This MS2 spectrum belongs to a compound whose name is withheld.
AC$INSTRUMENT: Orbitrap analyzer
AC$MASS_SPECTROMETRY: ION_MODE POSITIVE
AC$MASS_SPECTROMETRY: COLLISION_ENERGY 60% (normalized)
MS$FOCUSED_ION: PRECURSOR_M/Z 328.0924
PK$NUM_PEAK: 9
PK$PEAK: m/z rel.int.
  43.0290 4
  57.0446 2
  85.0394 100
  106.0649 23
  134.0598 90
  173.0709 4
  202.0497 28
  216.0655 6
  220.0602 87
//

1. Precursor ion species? [M+H]+
2. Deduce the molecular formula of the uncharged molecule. C16H13N3O5
3. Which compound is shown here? 1-methyl-3-[(5-methyl-1,3,4-oxadiazol-2-yl)carbonyl]-2-oxo-1,2-dihydro-4-quinolinyl acetate
4. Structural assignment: CC(=O)Oc1c(C(=O)c2nnc(C)o2)c(=O)n(C)c2ccccc12
